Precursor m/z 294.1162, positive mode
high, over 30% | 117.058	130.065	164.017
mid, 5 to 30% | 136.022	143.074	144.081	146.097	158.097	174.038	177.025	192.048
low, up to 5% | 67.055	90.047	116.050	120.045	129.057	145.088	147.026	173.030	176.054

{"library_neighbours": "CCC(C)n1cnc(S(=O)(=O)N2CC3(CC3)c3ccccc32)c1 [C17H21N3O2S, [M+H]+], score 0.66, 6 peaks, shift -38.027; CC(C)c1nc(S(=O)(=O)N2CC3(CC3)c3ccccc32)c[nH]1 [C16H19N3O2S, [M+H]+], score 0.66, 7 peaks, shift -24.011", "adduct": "[M+H]+", "neutral_mass": "293.1086", "candidate_formulas": "C9H18F3NO6 (+1.0 ppm), C15H19NO3S (+1.2 ppm), C8H19F3N3O3P (-9.2 ppm); 26 CHNOPSFCl formulas within 10 ppm", "formula": "C15H19NO3S", "fragments": "164.017 C8H6NOS+, 143.074 C10H9N+, 136.022 C7H6NS+, 130.065 C9H8N+, 117.058 C8H7N+", "smiles": "C1COCCC1S(=O)(=O)N1CC2(CC2)c2ccccc21", "instrument": "Bruker timsTOF Pro 2", "collision_energy": "40 eV", "ccs": "164.1"}
